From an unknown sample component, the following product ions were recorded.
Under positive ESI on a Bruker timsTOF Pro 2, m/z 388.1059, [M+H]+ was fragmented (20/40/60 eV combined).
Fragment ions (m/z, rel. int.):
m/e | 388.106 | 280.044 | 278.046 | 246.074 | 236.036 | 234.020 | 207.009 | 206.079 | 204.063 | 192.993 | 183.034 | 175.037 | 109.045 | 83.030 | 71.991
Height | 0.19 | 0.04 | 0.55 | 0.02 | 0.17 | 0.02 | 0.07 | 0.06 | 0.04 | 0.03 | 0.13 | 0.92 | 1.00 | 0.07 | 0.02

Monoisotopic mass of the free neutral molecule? 387.0977
Ion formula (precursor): C15H17F3N5O2S+
Assign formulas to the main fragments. 278.046 C11H11F3NO2S+, 236.036 C9H9F3NOS+, 206.079 C9H11F3NO+, 204.063 C9H9F3NO+, 183.034 C6H7N4OS+, 175.037 C8H6F3O+
State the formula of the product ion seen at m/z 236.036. C9H9F3NOS+
Neutral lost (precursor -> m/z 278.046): C4H6N4
Best-fit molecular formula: C15H16F3N5O2S
Note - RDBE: 9
Substructure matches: amide; thioether; benzene ring; trifluoromethyl
Give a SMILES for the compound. CN(Cc1ccccc1OC(F)(F)F)C(=O)CSc1nnnn1C1CC1
